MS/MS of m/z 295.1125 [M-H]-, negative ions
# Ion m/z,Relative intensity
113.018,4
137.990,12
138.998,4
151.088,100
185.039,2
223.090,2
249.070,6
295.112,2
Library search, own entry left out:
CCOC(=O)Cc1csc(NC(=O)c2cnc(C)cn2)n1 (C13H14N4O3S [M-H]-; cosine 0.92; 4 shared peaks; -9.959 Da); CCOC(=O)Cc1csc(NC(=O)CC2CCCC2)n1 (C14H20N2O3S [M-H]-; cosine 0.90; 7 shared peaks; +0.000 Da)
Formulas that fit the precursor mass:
C14H20N2O3S (+1.1 ppm), C17H16F4 (+3.3 ppm), C11H18F6O2 (-4.5 ppm); 34 CHNOPSFCl formulas within 10 ppm
MolecularFormula:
C14H20N2O3S
Major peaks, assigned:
249.070 C12H13N2O2S-, 138.998 C5H3N2OS-, 137.990 C5H2N2OS-, 113.018 C4H5N2S-
NEUTRAL_LOSSES:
C2H6O (ethanol) to 249.070
Anyone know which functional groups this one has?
ester, amide, thiazole
What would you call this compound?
ethyl 2-(2-cyclohexaneamido-1,3-thiazol-4-yl)acetate
Structure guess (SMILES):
CCOC(=O)Cc1csc(NC(=O)C2CCCCC2)n1
Which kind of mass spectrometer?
Bruker timsTOF Pro 2
Which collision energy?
40 eV
CCS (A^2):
177.4
